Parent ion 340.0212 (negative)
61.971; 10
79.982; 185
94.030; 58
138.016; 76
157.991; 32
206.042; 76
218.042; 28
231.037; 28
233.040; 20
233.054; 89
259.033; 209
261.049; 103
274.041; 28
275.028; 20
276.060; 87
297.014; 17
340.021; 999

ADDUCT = [M-H]-
NEUTRAL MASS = 341.0282
FORMULA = C13H9F2N3O4S
PRECURSOR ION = C13H8F2N3O4S-
SMILES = Cc1oc(-c2nc(-c3ccc(F)c(F)c3)no2)cc1S(N)(=O)=O
INSTRUMENT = Bruker timsTOF Pro 2
COLLISION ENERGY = 20 eV
CCS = 178.8
